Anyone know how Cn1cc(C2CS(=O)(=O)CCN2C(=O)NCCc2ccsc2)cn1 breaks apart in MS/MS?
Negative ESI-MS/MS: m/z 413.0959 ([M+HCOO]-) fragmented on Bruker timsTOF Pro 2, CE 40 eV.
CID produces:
high, over 30% | 63.9624 [O2S-]	95.0618 [C5H7N2-]	122.0720 [C6H8N3-]	152.0179 [C7H6NOS-]	214.0653 [C8H12N3O2S-]
mid, 5 to 30% | 81.0453 [C4H5N2-]	150.1010
low, up to 5% | 150.1041 [C8H12N3-]
Collision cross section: 192.6
